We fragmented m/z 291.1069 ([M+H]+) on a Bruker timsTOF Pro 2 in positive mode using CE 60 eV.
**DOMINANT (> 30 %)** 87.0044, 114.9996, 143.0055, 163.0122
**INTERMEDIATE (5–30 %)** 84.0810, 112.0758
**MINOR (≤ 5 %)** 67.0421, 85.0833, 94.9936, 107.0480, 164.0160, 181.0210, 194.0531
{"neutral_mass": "290.0991", "precursor_ion": "C11H14F3N4O2+", "fragments": "181.0210 C8H3F2N2O+; 163.0122 C5H2F3N2O+; 143.0055 C5HF2N2O+; 112.0758 C6H10NO+; 84.0810 C5H10N+", "diagnostic_ions": "84.0810 = tetrahydropyridinium (piperidine type)", "formula": "C11H13F3N4O2", "rdbe": "6", "groups": "amide, piperidine, pyrazole, trifluoromethyl", "smiles": "NC(=O)C1CCCN(C(=O)c2cc(C(F)(F)F)[nH]n2)C1", "name": "1-[3-(trifluoromethyl)-1H-pyrazole-5-carbonyl]piperidine-3-carboxamide"}
